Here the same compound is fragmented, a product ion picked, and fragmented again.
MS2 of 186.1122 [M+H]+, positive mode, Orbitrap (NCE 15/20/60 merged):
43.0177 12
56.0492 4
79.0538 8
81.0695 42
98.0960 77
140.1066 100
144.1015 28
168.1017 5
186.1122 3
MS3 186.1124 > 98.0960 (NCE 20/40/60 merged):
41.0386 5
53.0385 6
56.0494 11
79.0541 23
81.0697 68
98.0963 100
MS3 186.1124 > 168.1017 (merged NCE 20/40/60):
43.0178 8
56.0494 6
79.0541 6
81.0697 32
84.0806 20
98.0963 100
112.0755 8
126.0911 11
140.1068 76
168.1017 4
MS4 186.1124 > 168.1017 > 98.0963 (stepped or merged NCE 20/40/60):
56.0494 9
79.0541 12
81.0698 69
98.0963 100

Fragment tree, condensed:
C9H16NO3+ -(C3H4O3)-> C6H12N+
C9H16NO3+ -(H2O)-> C9H14NO2+ -(C3H2O2)-> C6H12N+
Formula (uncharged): C9H15NO3
Deduced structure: CC(=O)NC(C(=O)O)C1CCCC1
Substance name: 2-acetamido-2-cyclopentylacetic acid
